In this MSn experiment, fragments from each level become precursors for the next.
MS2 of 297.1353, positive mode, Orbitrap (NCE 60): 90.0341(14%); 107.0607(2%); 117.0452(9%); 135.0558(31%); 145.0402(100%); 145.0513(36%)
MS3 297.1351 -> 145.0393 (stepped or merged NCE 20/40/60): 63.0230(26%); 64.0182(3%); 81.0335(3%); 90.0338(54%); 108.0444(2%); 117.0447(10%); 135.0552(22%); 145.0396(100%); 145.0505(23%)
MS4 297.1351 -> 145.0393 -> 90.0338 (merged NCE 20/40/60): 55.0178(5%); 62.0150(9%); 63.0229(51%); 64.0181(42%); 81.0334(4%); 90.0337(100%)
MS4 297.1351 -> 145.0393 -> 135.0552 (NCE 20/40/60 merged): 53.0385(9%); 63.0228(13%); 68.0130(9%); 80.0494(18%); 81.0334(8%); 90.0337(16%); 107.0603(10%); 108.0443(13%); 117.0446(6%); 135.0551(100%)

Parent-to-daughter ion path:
C16H17N4O2+ -(C8H12N2O)-> C8H5N2O+ -(C2HNO)-> C6H4N+
adduct: [M+H]+
formula: C16H16N4O2
smiles: Cc1cc(C2CCCN2C(=O)c2ccc3[nH]ncc3c2)no1
